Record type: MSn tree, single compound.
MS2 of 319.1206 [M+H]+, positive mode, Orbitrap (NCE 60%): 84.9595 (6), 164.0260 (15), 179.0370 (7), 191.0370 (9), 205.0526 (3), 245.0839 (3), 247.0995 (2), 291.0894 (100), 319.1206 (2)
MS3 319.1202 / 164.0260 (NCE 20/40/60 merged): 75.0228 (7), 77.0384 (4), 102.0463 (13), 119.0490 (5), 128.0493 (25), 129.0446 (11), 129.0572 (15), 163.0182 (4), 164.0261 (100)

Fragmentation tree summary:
C17H20ClN2O2+, minus C8H13NO2 gives C9H7ClN+
Formula: C17H19ClN2O2
Smiles: CCOC(=O)C1CCN(c2ccnc3cc(Cl)ccc23)CC1
